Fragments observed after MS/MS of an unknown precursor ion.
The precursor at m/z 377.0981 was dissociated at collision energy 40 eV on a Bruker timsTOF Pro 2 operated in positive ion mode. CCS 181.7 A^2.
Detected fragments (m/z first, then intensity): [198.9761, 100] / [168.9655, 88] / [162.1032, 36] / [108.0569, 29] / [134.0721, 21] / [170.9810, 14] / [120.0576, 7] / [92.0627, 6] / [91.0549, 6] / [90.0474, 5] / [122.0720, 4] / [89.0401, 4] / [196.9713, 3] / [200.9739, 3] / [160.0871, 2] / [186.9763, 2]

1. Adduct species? [M+H]+
2. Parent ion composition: C17H22BrN4O+
3. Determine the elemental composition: C17H21BrN4O
4. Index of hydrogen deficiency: 9
5. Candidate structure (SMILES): COc1ccc(Br)cc1CNC1CCN(c2ncccn2)CC1
6. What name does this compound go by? N-[(5-bromo-2-methoxyphenyl)methyl]-1-(pyrimidin-2-yl)piperidin-4-amine
